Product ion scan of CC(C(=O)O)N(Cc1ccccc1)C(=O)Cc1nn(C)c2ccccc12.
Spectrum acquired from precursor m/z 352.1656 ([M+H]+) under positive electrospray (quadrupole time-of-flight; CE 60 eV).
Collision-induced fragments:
91.055 (999) = C7H7+; 145.076 (589) = C9H9N2+; 118.065 (178) = C8H8N+; 117.058 (53) = C8H7N+; 235.124 (48)
